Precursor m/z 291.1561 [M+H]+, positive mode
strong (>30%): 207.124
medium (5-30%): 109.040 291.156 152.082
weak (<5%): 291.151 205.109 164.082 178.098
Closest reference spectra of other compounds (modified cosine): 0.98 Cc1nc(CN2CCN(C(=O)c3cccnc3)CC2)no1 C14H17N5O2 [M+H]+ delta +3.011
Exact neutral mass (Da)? 290.1491
Which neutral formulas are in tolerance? C13H18N6O2 (-1.0 ppm), C15H21F3O2 (-1.9 ppm), C8H21F3N6S (-4.2 ppm); 10 CHNOPSFCl formulas within 5 ppm
Proposed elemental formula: C13H18N6O2
Deduced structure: Cc1nc(CN2CCN(C(=O)c3ccnn3C)CC2)no1
MS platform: Orbitrap ID-X
Which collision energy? NCE 20%
